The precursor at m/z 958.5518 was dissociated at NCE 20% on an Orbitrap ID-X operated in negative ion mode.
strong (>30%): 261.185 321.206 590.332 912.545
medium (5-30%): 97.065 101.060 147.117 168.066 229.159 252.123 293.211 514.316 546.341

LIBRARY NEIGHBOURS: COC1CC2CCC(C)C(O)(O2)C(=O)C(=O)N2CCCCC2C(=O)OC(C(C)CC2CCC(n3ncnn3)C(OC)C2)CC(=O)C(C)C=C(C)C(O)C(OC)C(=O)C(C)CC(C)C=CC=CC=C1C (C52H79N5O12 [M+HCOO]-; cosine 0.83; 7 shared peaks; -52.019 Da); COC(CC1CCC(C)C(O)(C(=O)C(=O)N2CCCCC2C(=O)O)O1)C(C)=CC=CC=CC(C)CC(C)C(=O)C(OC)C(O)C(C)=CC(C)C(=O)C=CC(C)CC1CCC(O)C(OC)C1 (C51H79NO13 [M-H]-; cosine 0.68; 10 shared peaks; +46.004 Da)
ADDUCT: [M+HCOO]-
FORMULA: C51H79NO13
FRAGMENTS: 912.545 C51H78NO13-, 101.060 C5H9O2-, 97.065 C6H9O-
